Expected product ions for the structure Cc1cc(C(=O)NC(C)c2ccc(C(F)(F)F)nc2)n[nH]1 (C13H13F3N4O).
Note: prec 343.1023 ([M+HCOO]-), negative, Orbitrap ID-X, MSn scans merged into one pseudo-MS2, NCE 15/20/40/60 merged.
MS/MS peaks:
>30% at m/z 146.022 [C6H3F3N-] 297.098 [C13H12F3N4O-].
5-30% at m/z 40.019 [C2H2N-] 65.014 [C3HN2-] 68.996 [CF3-] 81.046 [C4H5N2-] 142.087 215.044 [C9H6F3N2O-].
